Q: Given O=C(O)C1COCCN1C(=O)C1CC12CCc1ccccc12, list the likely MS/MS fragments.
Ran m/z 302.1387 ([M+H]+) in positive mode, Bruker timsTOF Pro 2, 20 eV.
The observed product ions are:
129.071	3
132.066	6
143.086	10
153.071	10
171.081	100
302.139	2
Ion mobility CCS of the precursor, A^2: 242.4
